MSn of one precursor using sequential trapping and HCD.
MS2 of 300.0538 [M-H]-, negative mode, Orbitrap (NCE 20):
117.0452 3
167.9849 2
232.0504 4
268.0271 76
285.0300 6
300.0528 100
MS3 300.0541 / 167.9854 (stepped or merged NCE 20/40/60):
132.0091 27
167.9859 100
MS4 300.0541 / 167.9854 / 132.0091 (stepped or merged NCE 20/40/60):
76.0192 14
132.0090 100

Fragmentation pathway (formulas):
C15H11ClN3O2-, minus C8H8N2 gives C7H3ClNO2-, minus ClH gives C7H2NO2-
Write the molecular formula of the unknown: C15H12ClN3O2. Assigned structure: COc1ccc(Cl)cc1NC(=O)c1n[nH]c2ccccc12.
